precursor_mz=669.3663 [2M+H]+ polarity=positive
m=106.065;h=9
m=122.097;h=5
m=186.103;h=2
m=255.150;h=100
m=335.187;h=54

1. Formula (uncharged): C20H22N4O
2. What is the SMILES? CCN(C(=O)Cc1ccc(NCc2ncc[nH]2)cc1)c1ccccc1
3. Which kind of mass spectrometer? Bruker timsTOF Pro 2
4. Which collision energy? 20/40/60 eV combined
5. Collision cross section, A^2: 264.4
